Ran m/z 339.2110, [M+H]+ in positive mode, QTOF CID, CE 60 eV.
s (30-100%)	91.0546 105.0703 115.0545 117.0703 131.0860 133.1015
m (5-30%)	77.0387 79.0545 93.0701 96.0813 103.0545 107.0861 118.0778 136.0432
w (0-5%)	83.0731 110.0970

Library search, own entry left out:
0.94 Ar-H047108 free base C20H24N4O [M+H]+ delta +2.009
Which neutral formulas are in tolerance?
C18H30N2O2S (+2.7 ppm), C19H31O3P (+7.8 ppm), C15H32Cl2N4 (+9.8 ppm); 30 CHNOPSFCl formulas within 10 ppm
Write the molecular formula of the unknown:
C18H30N2O2S
Looking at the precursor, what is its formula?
C18H31N2O2S+
Note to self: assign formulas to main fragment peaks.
133.1015 C10H13+, 131.0860 C10H11+, 105.0703 C8H9+
Diagnostic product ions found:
91.0546 = benzyl/tropylium, 77.0387 = phenyl
2D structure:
S(C)(=O)(=O)CCN1CCC(NC(C)c2cc(C)cc(C)c2)CC1
